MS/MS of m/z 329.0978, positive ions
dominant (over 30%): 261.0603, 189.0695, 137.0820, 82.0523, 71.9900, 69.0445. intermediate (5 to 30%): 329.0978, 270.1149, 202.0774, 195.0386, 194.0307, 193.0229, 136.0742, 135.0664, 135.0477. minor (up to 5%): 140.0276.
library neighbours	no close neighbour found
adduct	[M+H]+
candidate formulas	C15H13FN6S (-0.4 ppm), C9H12F4N6O3 (-0.5 ppm), C14H17F5OS (-4.6 ppm), C13H20Cl2F2N2O (-4.7 ppm); 36 CHNOPSFCl formulas within 5 ppm
formula	C15H13FN6S
fragments	261.0603 C12H10FN4S+; 82.0523 C4H6N2+; 69.0445 C3H5N2+
smiles	Fc1ccc(-c2cn3nc(NCCn4ccnc4)sc3n2)cc1
instrument	Orbitrap ID-X
collision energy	NCE 30
